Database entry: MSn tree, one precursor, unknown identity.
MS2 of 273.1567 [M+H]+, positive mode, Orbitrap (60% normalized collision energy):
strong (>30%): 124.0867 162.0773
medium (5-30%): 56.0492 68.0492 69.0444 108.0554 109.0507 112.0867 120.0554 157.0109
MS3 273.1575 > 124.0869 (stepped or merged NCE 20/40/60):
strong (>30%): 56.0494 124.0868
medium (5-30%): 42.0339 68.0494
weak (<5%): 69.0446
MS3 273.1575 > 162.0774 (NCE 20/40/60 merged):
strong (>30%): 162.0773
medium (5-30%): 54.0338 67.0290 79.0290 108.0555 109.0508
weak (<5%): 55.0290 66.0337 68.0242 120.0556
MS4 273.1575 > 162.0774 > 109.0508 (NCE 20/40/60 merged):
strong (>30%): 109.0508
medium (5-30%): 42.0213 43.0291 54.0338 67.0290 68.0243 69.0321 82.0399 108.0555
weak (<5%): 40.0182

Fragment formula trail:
C12H17N8+ -(C6H7N5)-> C6H10N3+
C12H17N8+ -(C5H9N3)-> C7H8N5+ -(C3H3N)-> C4H5N4+
FORMULA	C12H16N8
SMILES	Cc1cc(NCCc2nnc(C)n2C)n2ncnc2n1
